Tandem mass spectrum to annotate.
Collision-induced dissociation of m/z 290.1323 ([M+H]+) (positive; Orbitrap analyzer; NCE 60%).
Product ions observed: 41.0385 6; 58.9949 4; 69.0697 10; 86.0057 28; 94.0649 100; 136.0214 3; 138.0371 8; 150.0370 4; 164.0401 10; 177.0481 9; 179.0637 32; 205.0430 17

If [M+H]+ is correct, the neutral compound is 290.1323 - 1.0073 = 289.1250 Da.
Note: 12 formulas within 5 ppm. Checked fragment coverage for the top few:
C15H19N3OS +0.5 ppm, 100%
C14H21ClFNO2 +1.9 ppm, 55%
C12H20FN3O2S -3.5 ppm, 89%
C12H17F2N3O3 +4.2 ppm, 50%
C10H14F3N7 -4.3 ppm, 50%
With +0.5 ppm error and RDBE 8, C15H19N3OS fits the fragments better than the alternatives.
What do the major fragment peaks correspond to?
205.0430 C10H9N2OS+, loss of C5H11N
179.0637 C9H11N2S+, loss of C6H9NO
94.0649 C6H8N+, loss of C9H12N2OS
86.0057 C3H4NS+, loss of C12H16N2O
69.0697 C5H9+, loss of C10H11N3OS
Suggested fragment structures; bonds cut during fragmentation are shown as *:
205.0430 *C(=O)c1cc(C)n(-c2nccs2)c1C
179.0637 *c1cc(C)n(-c2nccs2)c1C
94.0649 *c1cc(C)n(*)c1C
86.0057 *c1nccs1
Note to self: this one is Cc1cc(C(=O)NC2(C)CCC2)c(C)n1-c1nccs1, C15H19N3OS.
